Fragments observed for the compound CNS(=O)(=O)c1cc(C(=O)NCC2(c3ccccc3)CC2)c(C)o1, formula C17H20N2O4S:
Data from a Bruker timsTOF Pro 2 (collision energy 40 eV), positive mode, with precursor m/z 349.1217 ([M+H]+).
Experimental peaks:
- STRONG (>30%): 202.0175
- MEDIUM (5-30%): 91.0547,97.0291,131.0863,204.0150
- WEAK (<5%): 109.0291
